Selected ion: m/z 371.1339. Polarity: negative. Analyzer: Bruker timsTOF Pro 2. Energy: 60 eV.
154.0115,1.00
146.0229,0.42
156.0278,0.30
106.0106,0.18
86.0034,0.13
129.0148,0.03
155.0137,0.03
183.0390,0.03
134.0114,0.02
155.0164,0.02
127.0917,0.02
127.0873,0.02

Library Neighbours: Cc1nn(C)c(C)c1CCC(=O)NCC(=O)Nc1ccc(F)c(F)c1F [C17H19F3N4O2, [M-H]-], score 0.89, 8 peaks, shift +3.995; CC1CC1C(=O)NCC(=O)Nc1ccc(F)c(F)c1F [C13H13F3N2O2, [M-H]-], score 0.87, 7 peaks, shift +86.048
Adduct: [M-H]-
Formula: C16H19F3N4O3
Fragments: 154.0115 C7H2F2NO-, 146.0229 C6H3F3N-
Groups: amide; tertiary amine; benzene ring; piperidine; aryl fluoride
Smiles: NC(=O)C1CCN(CC(=O)NCC(=O)Nc2ccc(F)c(F)c2F)CC1
Name: 1-[({[(2,3,4-trifluorophenyl)carbamoyl]methyl}carbamoyl)methyl]piperidine-4-carboxamide
